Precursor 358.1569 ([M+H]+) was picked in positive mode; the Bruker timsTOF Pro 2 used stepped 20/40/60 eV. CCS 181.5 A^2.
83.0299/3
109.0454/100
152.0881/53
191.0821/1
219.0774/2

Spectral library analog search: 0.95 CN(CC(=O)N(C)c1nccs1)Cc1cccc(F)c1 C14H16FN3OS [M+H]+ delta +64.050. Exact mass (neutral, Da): 357.1489. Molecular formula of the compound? C19H20FN3O3. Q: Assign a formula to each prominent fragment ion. 152.0881 C9H11FN+, 109.0454 C7H6F+. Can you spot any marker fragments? 109.0454 = fluorobenzyl. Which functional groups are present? methoxy, tertiary amine, benzene ring, aryl fluoride. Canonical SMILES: COc1ccc(OCc2noc(CN(C)Cc3ccc(F)cc3)n2)cc1.
